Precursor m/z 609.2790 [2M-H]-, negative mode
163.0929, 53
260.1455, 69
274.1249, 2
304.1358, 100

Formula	C17H20FNO3
Smiles	O=C(O)C1CCN(C(=O)C2(c3ccc(F)cc3)CCCC2)C1
Instrument	Bruker timsTOF Pro 2
Collision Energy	60 eV
Ccs	238.2
